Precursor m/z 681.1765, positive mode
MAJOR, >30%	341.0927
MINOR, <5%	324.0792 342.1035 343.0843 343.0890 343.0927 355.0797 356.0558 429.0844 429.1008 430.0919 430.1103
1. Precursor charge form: [2M+H]+
2. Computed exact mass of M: 340.0841
3. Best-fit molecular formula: C13H16N4O5S
4. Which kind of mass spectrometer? Bruker timsTOF Pro 2
5. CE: 20 eV
6. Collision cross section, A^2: 239.4
